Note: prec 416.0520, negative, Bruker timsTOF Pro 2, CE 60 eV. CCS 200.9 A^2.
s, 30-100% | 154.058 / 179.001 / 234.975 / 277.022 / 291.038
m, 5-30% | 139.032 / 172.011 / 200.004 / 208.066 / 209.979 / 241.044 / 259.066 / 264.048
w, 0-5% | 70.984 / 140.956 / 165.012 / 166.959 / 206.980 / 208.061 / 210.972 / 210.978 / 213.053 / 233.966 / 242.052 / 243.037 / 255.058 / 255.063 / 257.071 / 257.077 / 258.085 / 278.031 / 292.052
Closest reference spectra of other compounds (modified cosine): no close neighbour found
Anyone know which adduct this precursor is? [M-H]-
Candidate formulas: C16H20ClN3O4S2 (+2.2 ppm), C10H14ClF2N7O7 (-4.4 ppm), C12H16N7O6PS (-6.6 ppm); 250 CHNOPSFCl formulas within 10 ppm
Best-fit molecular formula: C16H20ClN3O4S2
Fragment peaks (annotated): 291.038 C14H12ClN2OS-, 277.022 C13H10ClN2OS-, 234.975 C10H4ClN2OS-
How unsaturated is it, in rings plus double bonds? 8
What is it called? N-(4-tert-butyl-1,3-thiazol-2-yl)-4-chloro-3-[methoxy(methyl)sulfamoyl]benzamide
Output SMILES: CON(C)S(=O)(=O)c1cc(C(=O)Nc2nc(C(C)(C)C)cs2)ccc1Cl
